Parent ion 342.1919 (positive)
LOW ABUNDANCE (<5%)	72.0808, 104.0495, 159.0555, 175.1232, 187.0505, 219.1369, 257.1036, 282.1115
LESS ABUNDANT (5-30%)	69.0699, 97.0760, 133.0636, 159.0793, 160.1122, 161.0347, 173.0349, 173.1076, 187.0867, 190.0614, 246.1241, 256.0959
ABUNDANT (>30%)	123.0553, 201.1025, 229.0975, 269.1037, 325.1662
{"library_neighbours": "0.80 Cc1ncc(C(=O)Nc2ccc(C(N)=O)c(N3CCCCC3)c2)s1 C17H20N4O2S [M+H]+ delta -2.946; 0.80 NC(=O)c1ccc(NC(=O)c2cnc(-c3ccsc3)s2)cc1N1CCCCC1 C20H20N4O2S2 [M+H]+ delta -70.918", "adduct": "[M+H]+", "neutral_mass": "341.1852", "formula": "C18H23N5O2", "fragments": "325.1662 C18H21N4O2+, 269.1037 C14H13N4O2+, 229.0975 C13H13N2O2+, 201.1025 C12H13N2O+, 123.0553 C6H7N2O+", "groups": "amide, aniline nitrogen, benzene ring, piperidine, pyrazole", "smiles": "Cc1cc(C(=O)Nc2ccc(C(N)=O)c(N3CCCCC3)c2)n(C)n1", "instrument": "Orbitrap ID-X", "collision_energy": "NCE 45"}
